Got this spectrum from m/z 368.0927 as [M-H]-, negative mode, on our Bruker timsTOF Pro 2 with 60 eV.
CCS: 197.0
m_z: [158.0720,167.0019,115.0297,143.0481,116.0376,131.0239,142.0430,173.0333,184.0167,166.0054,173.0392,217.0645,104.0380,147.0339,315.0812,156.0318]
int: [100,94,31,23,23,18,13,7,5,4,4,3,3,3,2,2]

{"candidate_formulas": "C10H18Cl2FN9O (+1.2 ppm), C9H18F3N3O9 (+1.3 ppm), C18H16ClN5O2 (+2.0 ppm), C11H21ClFN7S2 (+7.4 ppm), C10H23ClF3N5S2 (-9.7 ppm); 122 CHNOPSFCl formulas within 10 ppm", "formula": "C18H16ClN5O2", "fragments": "167.0019 C7H4ClN2O-, 166.0054 C8H5ClNO-, 158.0720 C9H8N3-, 142.0430 C7H9ClN-, 131.0239 C7H3N2O-", "smiles": "c1nn(C)cc1-c1cncc(C(=O)Nc2ccc(NC(C)=O)c(Cl)c2)c1", "name": "N-(3-chloro-4-acetamidophenyl)-5-(1-methyl-1H-pyrazol-4-yl)pyridine-3-carboxamide"}
